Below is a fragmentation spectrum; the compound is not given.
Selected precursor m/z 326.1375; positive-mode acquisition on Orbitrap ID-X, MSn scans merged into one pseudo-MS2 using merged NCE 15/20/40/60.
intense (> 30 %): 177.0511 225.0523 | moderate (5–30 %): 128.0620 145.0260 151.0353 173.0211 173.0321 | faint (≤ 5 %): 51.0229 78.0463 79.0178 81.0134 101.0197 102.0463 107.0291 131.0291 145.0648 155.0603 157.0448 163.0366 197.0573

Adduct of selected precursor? [M+H]+
Provide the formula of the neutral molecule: C17H18F3NO2
Name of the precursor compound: 1-(tetrahydrofuran-2-yl)-N-({5-[3-(trifluoromethyl)phenyl]furan-2-yl}methyl)methanamine
Structure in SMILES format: FC(F)(F)c1cccc(-c2ccc(CNCC3CCCO3)o2)c1
